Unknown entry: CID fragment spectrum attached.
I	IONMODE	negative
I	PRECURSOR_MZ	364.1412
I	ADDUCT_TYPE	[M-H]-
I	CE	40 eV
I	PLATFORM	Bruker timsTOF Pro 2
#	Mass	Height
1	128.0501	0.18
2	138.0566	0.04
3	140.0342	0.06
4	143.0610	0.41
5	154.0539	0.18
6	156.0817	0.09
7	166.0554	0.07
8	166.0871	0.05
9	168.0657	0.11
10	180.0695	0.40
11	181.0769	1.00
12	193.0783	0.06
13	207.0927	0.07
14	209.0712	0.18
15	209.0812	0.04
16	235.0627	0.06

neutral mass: 365.1488
precursor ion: C19H18N5O3-
fragments: 235.0627 C13H7N4O-, 140.0342 C6H6NO3-, 138.0566 C7H8NO2-, 128.0501 C9H6N-
formula: C19H19N5O3
rdbe: 13
groups: carboxylic acid, amide, benzene ring, pyridine
smiles: Cc1c(C(=O)N(C2CC2)C(C)C(=O)O)nnn1-c1cccc2ncccc12
